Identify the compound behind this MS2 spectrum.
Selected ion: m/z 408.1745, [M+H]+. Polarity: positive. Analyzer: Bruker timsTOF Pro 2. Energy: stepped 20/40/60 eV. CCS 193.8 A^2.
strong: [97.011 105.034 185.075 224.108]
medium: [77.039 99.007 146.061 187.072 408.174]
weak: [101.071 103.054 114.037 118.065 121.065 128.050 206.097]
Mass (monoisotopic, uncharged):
407.1667
Give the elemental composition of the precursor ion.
C23H26N3O2S+
For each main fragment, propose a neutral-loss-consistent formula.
224.108 C15H14NO+, 185.075 C8H13N2OS+, 105.034 C7H5O+, 97.011 C5H5S+, 77.039 C6H5+
The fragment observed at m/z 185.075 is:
C8H13N2OS+
m/z 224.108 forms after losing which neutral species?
C8H12N2OS
Any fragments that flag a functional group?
105.034 = benzoyl, 77.039 = phenyl
Formula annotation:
C23H25N3O2S
Double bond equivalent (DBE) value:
13
What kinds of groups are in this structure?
amide; tertiary amine; benzene ring; thiophene
Annotated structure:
CC(c1cccc(NC(=O)c2ccccc2)c1)N(C)CC(=O)NCc1cccs1
What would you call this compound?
N-(3-{1-[methyl({[(thiophen-2-yl)methyl]carbamoyl}methyl)amino]ethyl}phenyl)benzamide
